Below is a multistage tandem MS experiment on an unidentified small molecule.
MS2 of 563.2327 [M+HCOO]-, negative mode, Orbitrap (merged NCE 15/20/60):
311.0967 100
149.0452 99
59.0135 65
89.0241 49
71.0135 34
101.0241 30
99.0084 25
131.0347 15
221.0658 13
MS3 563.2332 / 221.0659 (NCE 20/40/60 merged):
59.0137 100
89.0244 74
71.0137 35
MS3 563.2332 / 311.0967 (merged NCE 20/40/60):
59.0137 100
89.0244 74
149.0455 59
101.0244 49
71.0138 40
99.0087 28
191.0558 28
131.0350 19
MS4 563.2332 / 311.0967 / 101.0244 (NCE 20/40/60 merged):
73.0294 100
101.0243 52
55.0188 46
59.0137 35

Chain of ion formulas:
C25H39O14-, minus C17H26O7 gives C8H13O7-
C25H39O14-, minus C14H20O4 gives C11H19O10-, minus C7H14O7 gives C4H5O3-
FORMULA: C24H38O12
CLASS: Lipids and lipid-like molecules > Prenol lipids > Terpene glycosides
SMILES: CC(=O)C=C=C1C(C)(C)CC(O)CC1(C)OC1OC(COC2OCC(O)(CO)C2O)C(O)C(O)C1O
